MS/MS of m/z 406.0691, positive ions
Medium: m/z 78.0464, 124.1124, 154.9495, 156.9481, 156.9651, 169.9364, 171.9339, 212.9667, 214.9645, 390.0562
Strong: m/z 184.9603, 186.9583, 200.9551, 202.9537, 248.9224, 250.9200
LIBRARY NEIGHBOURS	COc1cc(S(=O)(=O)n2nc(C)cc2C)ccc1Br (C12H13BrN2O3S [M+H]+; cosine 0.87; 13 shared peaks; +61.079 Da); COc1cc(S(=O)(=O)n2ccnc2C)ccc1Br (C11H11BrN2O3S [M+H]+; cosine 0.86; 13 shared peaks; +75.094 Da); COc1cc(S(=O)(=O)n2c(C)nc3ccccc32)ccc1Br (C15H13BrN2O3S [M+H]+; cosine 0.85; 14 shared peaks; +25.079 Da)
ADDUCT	[M+H]+
FORMULA	C16H24BrNO4S
SMILES	COc1ccc(S(=O)(=O)N2CCC(C(C)(C)C)C(O)C2)cc1Br
INSTRUMENT	Bruker timsTOF Pro 2
COLLISION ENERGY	40 eV
CCS	185.5
